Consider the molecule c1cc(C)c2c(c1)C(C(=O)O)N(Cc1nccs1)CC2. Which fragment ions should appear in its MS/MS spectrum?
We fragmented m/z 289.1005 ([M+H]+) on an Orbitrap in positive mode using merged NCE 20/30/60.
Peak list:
{{243.095, 100} "C14H15N2S+", {204.102, 82} "C12H14NO2+", {146.096, 80} "C10H12N+", {98.006, 58} "C4H4NS+", {176.107, 48} "C11H14NO+", {289.101, 16} "C15H17N2O2S+", {159.104, 10} "C11H13N+", {160.112, 8} "C11H14N+", {119.085, 7} "C9H11+", {131.085, 7} "C10H11+", {105.069, 6} "C8H9+", {144.081, 6} "C10H10N+", {116.016, 4}, {54.034, 4} "C3H4N+", {158.096, 3} "C11H12N+", {131.073, 3} "C9H9N+", {145.088, 2} "C10H11N+", {86.006, 2} "C3H4NS+", {132.080, 2} "C9H10N+", {190.086, 2} "C11H12NO2+"}
